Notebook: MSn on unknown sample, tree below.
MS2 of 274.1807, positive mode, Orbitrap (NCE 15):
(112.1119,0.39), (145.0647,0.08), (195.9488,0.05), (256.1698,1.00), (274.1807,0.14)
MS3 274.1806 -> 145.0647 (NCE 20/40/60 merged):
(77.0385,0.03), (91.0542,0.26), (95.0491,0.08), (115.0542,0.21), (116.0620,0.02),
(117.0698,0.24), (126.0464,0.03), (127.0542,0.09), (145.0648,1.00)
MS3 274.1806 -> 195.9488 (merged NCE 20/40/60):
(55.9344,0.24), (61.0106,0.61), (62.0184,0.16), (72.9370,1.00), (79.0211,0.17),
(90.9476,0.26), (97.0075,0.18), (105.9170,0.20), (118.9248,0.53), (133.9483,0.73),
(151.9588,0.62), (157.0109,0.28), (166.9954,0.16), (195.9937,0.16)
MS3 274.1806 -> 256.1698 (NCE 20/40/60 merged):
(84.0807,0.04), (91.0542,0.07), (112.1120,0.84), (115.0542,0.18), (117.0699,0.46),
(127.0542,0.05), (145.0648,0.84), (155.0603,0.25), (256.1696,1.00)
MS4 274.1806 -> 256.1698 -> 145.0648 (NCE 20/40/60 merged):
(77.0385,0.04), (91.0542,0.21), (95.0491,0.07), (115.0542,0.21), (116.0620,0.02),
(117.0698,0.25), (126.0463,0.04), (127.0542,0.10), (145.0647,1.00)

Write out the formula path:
C17H24NO2+ -(C7H15NO)-> C10H9O+
C17H24NO2+ -(H2O)-> C17H22NO+ -(C7H13N)-> C10H9O+
Adduct: [M+H]+
Formula: C17H23NO2
Smiles: CC(C)(O)C1CCCN1C(=O)C1CC1c1ccccc1
